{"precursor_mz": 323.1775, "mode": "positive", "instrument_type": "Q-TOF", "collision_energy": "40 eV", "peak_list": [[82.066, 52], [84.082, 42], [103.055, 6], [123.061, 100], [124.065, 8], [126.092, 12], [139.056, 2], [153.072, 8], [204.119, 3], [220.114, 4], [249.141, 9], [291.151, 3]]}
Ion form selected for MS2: [M+H]+. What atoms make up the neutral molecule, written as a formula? C17H23FN2O3. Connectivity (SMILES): c1(COC)cc(CNC(=O)C2(C)CCN(C(C)=O)C2)ccc1F.
